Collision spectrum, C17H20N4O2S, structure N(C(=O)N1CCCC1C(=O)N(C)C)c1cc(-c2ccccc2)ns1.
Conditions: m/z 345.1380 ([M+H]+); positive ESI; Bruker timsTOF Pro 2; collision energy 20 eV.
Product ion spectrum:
> [70.0658, 0.04] (C4H8N+)
> [143.1185, 1.00] (C7H15N2O+)
> [203.0280, 0.74] (C10H7N2OS+)
> [300.0803, 0.12] (C15H14N3O2S+)
> [345.1378, 0.03] (C17H21N4O2S+)
CCS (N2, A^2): 184.1
